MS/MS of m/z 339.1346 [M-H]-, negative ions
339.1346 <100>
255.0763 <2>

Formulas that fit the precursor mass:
C11H21F5N2O4 (-0.8 ppm), C15H24F3O3P (+1.1 ppm), C19H20N2O4 (-1.3 ppm), C11H22ClFN6O3 (-2.1 ppm), C14H29ClN2OS2 (+2.6 ppm); 30 CHNOPSFCl formulas within 5 ppm
Give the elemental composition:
C19H20N2O4
Elemental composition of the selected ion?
C19H19N2O4-
Assigned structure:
CC(=O)c1ccc(NC(=O)c2ccnc(OC3CCOCC3)c2)cc1
Instrument:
Orbitrap ID-X
Which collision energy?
NCE 20%
